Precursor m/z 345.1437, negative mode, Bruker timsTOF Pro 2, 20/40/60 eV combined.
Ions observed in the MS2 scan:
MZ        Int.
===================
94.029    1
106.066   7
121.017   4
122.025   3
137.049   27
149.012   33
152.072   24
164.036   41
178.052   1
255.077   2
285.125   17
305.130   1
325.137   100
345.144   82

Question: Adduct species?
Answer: [M-H]-
Question: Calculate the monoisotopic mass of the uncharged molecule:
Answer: 346.1504
Question: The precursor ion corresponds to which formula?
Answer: C16H20F3N2O3-
Question: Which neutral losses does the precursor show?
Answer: FH (hydrogen fluoride) to 325.137
Question: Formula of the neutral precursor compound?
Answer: C16H21F3N2O3
Question: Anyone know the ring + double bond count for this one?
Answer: 6
Question: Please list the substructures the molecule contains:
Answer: amide; methoxy; tertiary amine; benzene ring; piperidine; trifluoromethyl
Question: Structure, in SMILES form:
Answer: COc1cc(NC(=O)CN2CCCC(C(F)(F)F)C2)cc(OC)c1
